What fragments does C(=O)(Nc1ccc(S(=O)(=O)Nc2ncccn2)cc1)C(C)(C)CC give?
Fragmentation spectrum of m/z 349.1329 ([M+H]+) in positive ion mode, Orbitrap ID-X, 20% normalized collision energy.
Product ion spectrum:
71.0853;3(C5H11+) 192.1383;11(C12H18NO+) 254.0847;11(C12H16NO3S+) 349.1327;100(C16H21N4O3S+)
